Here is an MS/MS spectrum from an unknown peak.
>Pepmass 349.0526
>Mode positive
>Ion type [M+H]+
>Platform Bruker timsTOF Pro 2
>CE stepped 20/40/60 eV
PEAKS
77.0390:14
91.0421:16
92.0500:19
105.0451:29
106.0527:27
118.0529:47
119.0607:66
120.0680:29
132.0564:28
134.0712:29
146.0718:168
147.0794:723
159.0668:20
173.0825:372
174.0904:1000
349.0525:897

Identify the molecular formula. C15H13ClN4O2S. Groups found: aniline nitrogen, sulfonamide, benzene ring, aryl chloride. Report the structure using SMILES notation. Cn1cnc(-c2cccc(NS(=O)(=O)c3ccccc3Cl)c2)n1.
